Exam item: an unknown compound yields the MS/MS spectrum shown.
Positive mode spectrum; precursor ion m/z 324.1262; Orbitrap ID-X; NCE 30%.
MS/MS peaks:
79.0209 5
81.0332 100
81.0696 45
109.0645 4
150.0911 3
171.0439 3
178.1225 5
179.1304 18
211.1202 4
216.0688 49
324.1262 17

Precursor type [M+H]+; M(neutral) = 324.1262 - 1.0073 = 323.1189 Da.
At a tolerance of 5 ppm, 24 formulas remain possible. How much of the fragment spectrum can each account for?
C16H21NO4S -0.6 ppm, 100%
C10H22N5O3PS +2.6 ppm, 100%
C9H18FN7O3S +4.1 ppm, 100%
Tie-break: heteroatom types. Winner C16H21NO4S (-0.6 ppm, RDBE 7); runner-up C10H22N5O3PS needs more element kinds.
Taking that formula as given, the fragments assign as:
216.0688 C9H14NO3S+, loss of C7H8O
179.1304 C11H17NO+, loss of C5H5O3S
81.0696 C6H9+, loss of C10H13NO4S
81.0332 C5H5O+, loss of C11H17NO3S
79.0209 C2H7OS+, loss of C14H15NO3
Verdict: O=C(C1CC=CCC1)N1CCC(S(=O)(=O)Cc2ccco2)C1 (formula C16H21NO4S).
